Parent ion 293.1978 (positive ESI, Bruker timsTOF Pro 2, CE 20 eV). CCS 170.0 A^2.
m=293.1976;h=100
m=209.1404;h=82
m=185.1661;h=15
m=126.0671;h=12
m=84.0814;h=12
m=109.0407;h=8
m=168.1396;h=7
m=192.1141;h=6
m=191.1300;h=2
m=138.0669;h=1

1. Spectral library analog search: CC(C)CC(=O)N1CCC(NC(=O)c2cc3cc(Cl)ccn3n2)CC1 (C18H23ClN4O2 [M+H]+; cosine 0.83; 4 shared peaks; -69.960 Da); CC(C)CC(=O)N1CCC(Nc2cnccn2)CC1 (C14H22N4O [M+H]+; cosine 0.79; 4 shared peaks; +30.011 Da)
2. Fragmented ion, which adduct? [M+H]+
3. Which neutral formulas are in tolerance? C12H25FN4O3 (-1.9 ppm), C15H24N4O2 (+2.0 ppm), C10H25ClN8 (+5.0 ppm); 10 CHNOPSFCl formulas within 10 ppm
4. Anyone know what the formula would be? C15H24N4O2
5. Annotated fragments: 209.1404 C10H17N4O+; 185.1661 C10H21N2O+; 126.0671 C5H8N3O+; 109.0407 C5H5N2O+; 84.0814 C5H10N+
6. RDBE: 6
7. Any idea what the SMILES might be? Cc1nc(C(=O)NC2CCN(C(=O)CC(C)C)CC2)c[nH]1
8. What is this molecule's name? 2-methyl-N-[1-(3-methylbutanoyl)piperidin-4-yl]-1H-imidazole-4-carboxamide
